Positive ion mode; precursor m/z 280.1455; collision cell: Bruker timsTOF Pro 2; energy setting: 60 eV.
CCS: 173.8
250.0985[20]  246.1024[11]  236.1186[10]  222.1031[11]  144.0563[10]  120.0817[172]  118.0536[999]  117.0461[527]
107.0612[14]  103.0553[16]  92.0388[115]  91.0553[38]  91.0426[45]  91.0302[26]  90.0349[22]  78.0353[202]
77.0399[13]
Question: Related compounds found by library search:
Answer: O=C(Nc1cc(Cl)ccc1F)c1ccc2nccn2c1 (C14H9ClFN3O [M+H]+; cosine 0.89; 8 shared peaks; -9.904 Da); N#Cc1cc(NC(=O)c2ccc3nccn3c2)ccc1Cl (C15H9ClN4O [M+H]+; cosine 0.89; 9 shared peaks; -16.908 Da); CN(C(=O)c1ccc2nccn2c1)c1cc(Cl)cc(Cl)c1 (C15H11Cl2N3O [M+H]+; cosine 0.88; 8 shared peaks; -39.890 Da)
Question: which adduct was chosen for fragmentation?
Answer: [M+H]+
Question: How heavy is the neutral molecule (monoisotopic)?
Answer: 279.1372
Question: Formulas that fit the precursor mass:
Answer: C7H18FN9S (-2.7 ppm), C17H17N3O (+3.8 ppm), C10H14FN9 (+9.3 ppm); 15 CHNOPSFCl formulas within 10 ppm
Question: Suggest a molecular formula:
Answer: C17H17N3O
Question: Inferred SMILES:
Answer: CCc1ccc(NC(=O)c2ccc3nccn3c2)cc1C
